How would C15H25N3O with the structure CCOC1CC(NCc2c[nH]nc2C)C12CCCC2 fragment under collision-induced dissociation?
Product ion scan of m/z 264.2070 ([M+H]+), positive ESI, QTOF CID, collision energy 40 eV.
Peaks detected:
big peaks, 30-100%	95.061
mid-size peaks, 5-30%	79.055,107.086,124.113,81.071
small peaks, 0-5%	77.039,170.154
